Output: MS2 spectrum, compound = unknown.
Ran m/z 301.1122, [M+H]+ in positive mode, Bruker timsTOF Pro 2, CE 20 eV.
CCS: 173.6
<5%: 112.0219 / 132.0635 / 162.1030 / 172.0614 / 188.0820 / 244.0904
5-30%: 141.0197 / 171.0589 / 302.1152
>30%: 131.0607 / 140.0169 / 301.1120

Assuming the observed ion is [M+H]+, M is 301.1122 - 1.0073 = 300.1049 Da.
Within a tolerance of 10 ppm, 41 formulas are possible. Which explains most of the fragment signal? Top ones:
C7H18ClFN8S +0.5 ppm, 89%
C15H16N4OS +1.5 ppm, 93%
C12H17FN4O2S -2.3 ppm, 89%
C13H21N2O2PS -4.0 ppm, 87%
Formula C15H16N4OS matches the most product ion signal (+1.5 ppm, 10 rings plus double bonds).
Main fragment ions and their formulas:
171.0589 C7H11N2OS+, loss of C8H6N2
140.0169 C6H6NOS+, loss of C9H11N3
131.0607 C8H7N2+, loss of C7H10N2OS
Pieces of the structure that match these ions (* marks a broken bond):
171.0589 *N(C)C(=O)c1sc(C)nc1C
140.0169 *C(=O)c1sc(C)nc1C
131.0607 *Cc1nc2ccccc2[nH]1
Pretty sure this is Cc1nc(C)c(C(=O)N(C)Cc2nc3ccccc3[nH]2)s1 - formula checks out as C15H16N4OS.
